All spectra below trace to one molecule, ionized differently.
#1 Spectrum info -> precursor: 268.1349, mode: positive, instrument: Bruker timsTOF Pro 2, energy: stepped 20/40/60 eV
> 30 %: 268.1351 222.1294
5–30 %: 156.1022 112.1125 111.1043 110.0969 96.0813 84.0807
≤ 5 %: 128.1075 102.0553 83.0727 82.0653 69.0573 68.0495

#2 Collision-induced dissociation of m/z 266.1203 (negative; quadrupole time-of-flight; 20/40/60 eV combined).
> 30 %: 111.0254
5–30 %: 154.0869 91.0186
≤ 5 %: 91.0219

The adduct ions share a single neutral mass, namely 267.1276 from 268.1349 as [M+H]+; 267.1276 from 266.1203 as [M-H]-.
Molecular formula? C14H18FNO3
Major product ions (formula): from the [M+H]+ precursor, 222.1294 C13H17FNO+; 156.1022 C8H14NO2+; 112.1125 C7H14N+; 111.1043 C7H13N+; 96.0813 C6H10N+
Suggested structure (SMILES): CC(C(=O)O)N1CCC(Oc2ccc(F)cc2)CC1
